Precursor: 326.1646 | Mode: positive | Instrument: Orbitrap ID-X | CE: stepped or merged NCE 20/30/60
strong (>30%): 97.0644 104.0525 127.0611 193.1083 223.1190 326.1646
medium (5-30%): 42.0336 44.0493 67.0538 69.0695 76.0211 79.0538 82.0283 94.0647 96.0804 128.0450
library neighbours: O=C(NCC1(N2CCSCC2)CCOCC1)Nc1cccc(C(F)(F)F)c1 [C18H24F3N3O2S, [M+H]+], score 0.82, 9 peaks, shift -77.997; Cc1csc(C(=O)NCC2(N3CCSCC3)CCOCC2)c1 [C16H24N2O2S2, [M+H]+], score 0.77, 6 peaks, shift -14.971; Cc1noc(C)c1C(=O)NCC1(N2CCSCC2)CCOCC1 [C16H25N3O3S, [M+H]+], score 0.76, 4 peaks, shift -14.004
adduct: [M+H]+
formula: C14H23N5O2S
fragments: 223.1190 C10H15N4O2+; 193.1083 C9H13N4O+; 127.0611 C4H7N4O+; 104.0525 C4H10NS+; 97.0644 C6H9O+
